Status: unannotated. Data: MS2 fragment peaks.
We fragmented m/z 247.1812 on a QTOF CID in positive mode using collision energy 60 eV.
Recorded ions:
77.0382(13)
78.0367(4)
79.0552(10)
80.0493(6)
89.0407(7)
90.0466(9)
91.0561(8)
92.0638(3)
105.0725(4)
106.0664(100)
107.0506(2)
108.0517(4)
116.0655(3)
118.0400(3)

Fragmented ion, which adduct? [M+H-H2O]+. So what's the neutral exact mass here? 264.1838. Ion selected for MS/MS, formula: C15H23N2O+. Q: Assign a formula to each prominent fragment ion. 106.0664 C7H8N+, 92.0638 C7H8+, 91.0561 C7H7+, 90.0466 C7H6+, 89.0407 C7H5+, 80.0493 C5H6N+, 79.0552 C6H7+, 77.0382 C6H5+. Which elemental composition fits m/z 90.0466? C7H6+. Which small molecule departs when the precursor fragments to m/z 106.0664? C8H15NO. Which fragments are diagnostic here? 91.0561 = benzyl/tropylium; 77.0382 = phenyl. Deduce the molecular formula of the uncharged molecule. C15H24N2O2. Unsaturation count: 5. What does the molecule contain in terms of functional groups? amide, alcohol, tertiary amine, benzene ring. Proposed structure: c1cc(CN(CC(C)(C)O)C(C)C)ccc1C(N)=O.
